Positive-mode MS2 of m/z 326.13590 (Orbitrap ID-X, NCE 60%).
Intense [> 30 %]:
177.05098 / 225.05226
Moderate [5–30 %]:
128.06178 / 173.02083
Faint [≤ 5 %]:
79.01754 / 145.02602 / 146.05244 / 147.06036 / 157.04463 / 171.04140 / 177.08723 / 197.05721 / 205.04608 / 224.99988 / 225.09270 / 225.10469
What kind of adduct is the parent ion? [M+H]+. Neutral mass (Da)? 325.1290. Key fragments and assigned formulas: 225.05226 C12H8F3O+, 177.05098 C11H7F2+, 128.06178 C10H8+. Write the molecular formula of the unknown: C17H18F3NO2. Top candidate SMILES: FC(F)(F)c1cccc(-c2ccc(CNCC3CCCO3)o2)c1.
